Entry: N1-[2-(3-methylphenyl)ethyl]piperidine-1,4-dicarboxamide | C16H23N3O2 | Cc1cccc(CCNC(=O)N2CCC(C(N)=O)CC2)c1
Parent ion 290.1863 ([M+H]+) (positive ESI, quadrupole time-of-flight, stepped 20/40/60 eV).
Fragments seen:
**less abundant, 5-30%** 290.187 [C16H24N3O2+] 129.103 [C6H13N2O+] 127.087 [C6H11N2O+] 110.061 [C6H8NO+] 94.066 [C6H8N+] 84.082 [C5H10N+]
**abundant, 30-100%** 155.082 [C7H11N2O2+] 112.077 [C6H10NO+]
